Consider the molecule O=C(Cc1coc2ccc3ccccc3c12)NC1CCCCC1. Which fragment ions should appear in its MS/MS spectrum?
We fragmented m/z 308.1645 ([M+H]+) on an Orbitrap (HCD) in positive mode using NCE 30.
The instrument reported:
[
119.0488 <100>,
183.0804 <85> "C13H11O+",
181.0646 <56> "C13H9O+",
209.0598 <46> "C14H9O2+",
83.0851 <32> "C6H11+",
226.0864 <19> "C14H12NO2+",
308.1660 <18>,
100.1118 <15> "C6H14N+",
91.0540 <10>,
55.0539 <9> "C4H7+"
]
